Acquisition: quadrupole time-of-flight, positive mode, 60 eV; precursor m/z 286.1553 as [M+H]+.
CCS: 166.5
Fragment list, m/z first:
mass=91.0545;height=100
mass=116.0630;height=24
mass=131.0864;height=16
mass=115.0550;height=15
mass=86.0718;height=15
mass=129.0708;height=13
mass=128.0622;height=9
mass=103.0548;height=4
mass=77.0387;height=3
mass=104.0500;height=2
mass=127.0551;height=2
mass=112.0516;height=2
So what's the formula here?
C16H19N3O2
Title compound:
N-(2-{5-[cyclopropyl(phenyl)methyl]-1,2,4-oxadiazol-3-yl}ethyl)acetamide
Translate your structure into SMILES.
CC(=O)NCCc1noc(C(c2ccccc2)C2CC2)n1
